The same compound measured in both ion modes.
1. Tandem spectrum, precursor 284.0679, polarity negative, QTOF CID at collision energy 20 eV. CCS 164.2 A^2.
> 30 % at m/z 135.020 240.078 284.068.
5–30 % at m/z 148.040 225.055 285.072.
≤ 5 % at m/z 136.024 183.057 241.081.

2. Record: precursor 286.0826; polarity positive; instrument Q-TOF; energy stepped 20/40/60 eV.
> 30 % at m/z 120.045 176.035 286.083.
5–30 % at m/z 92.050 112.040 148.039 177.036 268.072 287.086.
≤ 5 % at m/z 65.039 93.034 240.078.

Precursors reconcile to 285.0752 from 284.0679 as [M-H]-; 285.0753 from 286.0826 as [M+H]+.
Question: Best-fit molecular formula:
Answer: C14H11N3O4
Question: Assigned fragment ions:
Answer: from the [M+H]+ precursor, 268.072 C14H10N3O3+; 176.035 C9H6NO3+; 148.039 C8H6NO2+; 120.045 C7H6NO+; 92.050 C6H6N+
Question: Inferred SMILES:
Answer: Cn1c(=O)oc2c(C(=O)Nc3ccncc3O)cccc21
